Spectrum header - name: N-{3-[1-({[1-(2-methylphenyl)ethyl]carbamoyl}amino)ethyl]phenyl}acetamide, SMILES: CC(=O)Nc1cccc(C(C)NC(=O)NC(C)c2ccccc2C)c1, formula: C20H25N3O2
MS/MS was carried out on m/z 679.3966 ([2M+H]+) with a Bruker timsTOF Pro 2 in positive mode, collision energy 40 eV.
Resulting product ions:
222.124 400
205.098 523
179.120 23
162.092 999
119.086 198
Collision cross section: 255.6
